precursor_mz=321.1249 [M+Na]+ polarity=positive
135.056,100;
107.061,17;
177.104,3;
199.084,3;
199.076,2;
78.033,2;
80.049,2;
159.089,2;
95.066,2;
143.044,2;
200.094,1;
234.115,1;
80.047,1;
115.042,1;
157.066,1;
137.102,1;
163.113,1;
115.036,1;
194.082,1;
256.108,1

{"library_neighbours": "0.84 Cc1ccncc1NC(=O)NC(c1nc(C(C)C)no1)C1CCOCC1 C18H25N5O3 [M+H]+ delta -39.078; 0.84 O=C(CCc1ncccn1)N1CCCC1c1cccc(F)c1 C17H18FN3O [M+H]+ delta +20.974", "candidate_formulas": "C14H19F5O (+0.2 ppm), C14H22N2O3S (+1.9 ppm), C11H21ClF2N4O (-5.1 ppm), C8H23N6O2PS (+5.4 ppm), C12H19FN6S (-6.4 ppm); 31 CHNOPSFCl formulas within 10 ppm", "formula": "C14H22N2O3S", "precursor_ion": "C14H22N2NaO3S+", "fragments": "135.056 C7H7N2O+; 107.061 C6H7N2+", "smiles": "CC(C)CS(=O)(=O)CC(=O)n1ccccc1=NC(C)C", "name": "2-(2-methylpropanesulfonyl)-1-{2-[(propan-2-yl)imino]-1,2-dihydropyridin-1-yl}ethan-1-one", "instrument": "Bruker timsTOF Pro 2", "collision_energy": "40 eV", "ccs": "177.1"}
